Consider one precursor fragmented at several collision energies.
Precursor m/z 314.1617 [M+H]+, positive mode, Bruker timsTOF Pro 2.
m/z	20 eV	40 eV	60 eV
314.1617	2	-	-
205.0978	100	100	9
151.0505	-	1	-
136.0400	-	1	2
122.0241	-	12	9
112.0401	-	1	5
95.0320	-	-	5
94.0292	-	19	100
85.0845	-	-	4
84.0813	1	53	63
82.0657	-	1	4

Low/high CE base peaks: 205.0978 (C11H13N2O2+) / 94.0292 (C5H4NO+).
Annotate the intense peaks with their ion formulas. 205.0978 C11H13N2O2+, 122.0241 C6H4NO2+, 94.0292 C5H4NO+, 84.0813 C5H10N+
Give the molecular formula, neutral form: C16H19N5O2
Putative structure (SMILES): O=C(c1ncccc1O)N1CCCC1Cn1cc(C2CC2)nn1
